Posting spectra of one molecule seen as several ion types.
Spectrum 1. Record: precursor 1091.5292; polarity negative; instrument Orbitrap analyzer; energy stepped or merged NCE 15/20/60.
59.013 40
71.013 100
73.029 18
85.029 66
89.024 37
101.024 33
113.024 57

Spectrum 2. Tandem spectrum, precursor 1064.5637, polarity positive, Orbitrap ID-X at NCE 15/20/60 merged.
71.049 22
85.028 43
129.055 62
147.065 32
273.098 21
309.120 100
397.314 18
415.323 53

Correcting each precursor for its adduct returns 1046.5310 from 1091.5292 as [M+HCOO]-, 1046.5299 from 1064.5637 as [M+NH4]+.
Determine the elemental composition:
C51H82O22
What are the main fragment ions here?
from the [M+NH4]+ precursor, 415.323 C27H43O3+, 309.120 C12H21O9+, 147.065 C6H11O4+, 129.055 C6H9O3+, 85.028 C4H5O2+
Class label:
Lipids and lipid-like molecules > Steroids and steroid derivatives
Which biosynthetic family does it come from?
Terpenoids; Steroids; Spirostane steroids
Molecular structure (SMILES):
CC1CCC2(OC1)OC1CC3C4CC=C5CC(OC6OC(CO)C(OC7OC(CO)C(O)C(OC8OC(CO)C(O)C(O)C8O)C7O)C(O)C6OC6OC(C)C(O)C(O)C6O)CCC5(C)C4CCC3(C)C1C2C
